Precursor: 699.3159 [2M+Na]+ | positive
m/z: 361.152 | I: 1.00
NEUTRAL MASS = 338.1630
FORMULA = C20H22N2O3
PRECURSOR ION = C40H44N4NaO6+
FRAGMENTS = 361.152 C20H22N2NaO3+
INSTRUMENT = Bruker timsTOF Pro 2
COLLISION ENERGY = 60 eV
CCS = 249.8
